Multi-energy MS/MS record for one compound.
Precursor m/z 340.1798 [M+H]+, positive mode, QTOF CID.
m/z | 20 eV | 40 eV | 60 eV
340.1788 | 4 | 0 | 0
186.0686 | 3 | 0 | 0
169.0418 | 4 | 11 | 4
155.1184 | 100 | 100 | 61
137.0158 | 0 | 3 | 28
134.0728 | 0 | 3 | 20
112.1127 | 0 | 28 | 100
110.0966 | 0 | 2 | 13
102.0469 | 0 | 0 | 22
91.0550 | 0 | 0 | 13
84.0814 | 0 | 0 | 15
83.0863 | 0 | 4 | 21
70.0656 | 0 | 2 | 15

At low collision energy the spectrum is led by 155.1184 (C8H15N2O+); at high energy, 112.1127 (C7H14N+) takes over.
Top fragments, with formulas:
169.0418 C9H10ClO+, 155.1184 C8H15N2O+, 137.0158 C8H6Cl+, 112.1127 C7H14N+, 110.0966 C7H12N+, 102.0469 C8H6+, 91.0550 C7H7+, 84.0814 C5H10N+
Formula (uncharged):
C17H26ClN3O2
Structure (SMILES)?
COCC(NC(=O)NCC1(C)CCNCC1)c1ccc(Cl)cc1
